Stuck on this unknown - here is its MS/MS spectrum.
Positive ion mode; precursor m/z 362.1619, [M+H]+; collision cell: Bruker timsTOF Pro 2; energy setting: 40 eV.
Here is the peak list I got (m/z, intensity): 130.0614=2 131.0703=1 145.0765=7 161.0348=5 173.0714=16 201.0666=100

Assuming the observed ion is [M+H]+, M is 362.1619 - 1.0073 = 361.1546 Da.
Q: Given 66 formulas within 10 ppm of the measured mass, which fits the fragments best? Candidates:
C17H20FN5O3 -1.1 ppm, 100%
C11H21FN9O2P +1.8 ppm, 100%
C20H19N5O2 +2.1 ppm, 100%
C18H24N3O3P -2.5 ppm, 100%
C19H24ClN3O2 -3.0 ppm, 100%
Coverage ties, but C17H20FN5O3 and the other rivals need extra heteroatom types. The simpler C20H19N5O2 is right (+2.1 ppm; RDBE 14).
Assign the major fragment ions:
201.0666 C11H9N2O2+, loss of C9H11N3
173.0714 C10H9N2O+, loss of C10H11N3O
161.0348 C8H5N2O2+, loss of C12H15N3
145.0765 C9H9N2+, loss of C11H11N3O2
The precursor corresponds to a C20H19N5O2 species with structure Cc1ccc2[nH]c(CNC(=O)c3ccc4c(c3)[nH]c(=O)n4C3CC3)nc2c1.
